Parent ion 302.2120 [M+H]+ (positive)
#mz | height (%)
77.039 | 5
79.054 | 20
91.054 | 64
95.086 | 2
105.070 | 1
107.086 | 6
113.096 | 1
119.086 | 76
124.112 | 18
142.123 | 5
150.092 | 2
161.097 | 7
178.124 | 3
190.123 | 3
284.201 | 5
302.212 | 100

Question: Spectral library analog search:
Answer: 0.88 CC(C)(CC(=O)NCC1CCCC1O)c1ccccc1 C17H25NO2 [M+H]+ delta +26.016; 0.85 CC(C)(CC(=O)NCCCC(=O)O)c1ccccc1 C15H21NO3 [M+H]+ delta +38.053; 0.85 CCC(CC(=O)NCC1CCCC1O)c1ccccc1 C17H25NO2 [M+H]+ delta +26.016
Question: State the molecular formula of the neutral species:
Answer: C19H27NO2
Question: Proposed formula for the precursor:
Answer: C19H28NO2+
Question: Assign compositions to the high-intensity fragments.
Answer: 161.097 C11H13O+, 142.123 C8H16NO+, 124.112 C8H14N+, 119.086 C9H11+, 107.086 C8H11+, 91.054 C7H7+, 79.054 C6H7+, 77.039 C6H5+
Question: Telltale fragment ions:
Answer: 77.039 = phenyl
Question: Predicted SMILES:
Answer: C1CCCC12C(O)CCN2C(=O)CC(C)(C)c1ccccc1
Question: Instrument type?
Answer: Bruker timsTOF Pro 2
Question: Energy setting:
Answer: 20/40/60 eV combined
Question: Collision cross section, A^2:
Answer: 171.2
